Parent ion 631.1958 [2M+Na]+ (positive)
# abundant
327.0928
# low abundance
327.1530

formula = C13H15F3N2O3
instrument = Bruker timsTOF Pro 2
collision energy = 40 eV
ccs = 224.0
